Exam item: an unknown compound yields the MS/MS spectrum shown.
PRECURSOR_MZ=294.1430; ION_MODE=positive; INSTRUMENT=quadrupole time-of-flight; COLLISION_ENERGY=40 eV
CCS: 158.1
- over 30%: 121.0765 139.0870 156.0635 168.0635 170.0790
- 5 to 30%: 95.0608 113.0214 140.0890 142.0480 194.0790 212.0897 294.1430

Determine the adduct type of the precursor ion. [M+H]+. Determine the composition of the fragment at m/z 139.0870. C7H11N2O+. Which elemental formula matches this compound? C12H18F3N3O2. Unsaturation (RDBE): 4. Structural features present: alcohol; tertiary amine; morpholine; pyrazole; trifluoromethyl. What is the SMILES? Cc1cnn(CC2CN(CC(O)C(F)(F)F)CCO2)c1. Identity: 1,1,1-trifluoro-3-{2-[(4-methyl-1H-pyrazol-1-yl)methyl]morpholin-4-yl}propan-2-ol.
